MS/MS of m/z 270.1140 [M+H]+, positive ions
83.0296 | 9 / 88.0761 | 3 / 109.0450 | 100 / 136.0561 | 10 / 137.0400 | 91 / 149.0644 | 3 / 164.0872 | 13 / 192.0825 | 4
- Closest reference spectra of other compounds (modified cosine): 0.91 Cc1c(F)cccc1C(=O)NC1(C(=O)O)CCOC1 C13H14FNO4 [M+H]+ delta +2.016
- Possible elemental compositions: C13H16FNO4 (+1.4 ppm), C14H17F2NS (+6.5 ppm), C11H16ClN5O (+8.9 ppm); 19 CHNOPSFCl formulas within 10 ppm
- Molecular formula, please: C13H16FNO4
- Structural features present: carboxylic acid; amide; methoxy; benzene ring; aryl fluoride
- Write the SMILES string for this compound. COCC(C)(NC(=O)c1cc(C)cc(F)c1)C(=O)O
- Name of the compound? 2-[(3-fluoro-5-methylphenyl)formamido]-3-methoxy-2-methylpropanoic acid
- Which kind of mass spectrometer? Bruker timsTOF Pro 2
- Energy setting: 40 eV
- CCS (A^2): 160.6
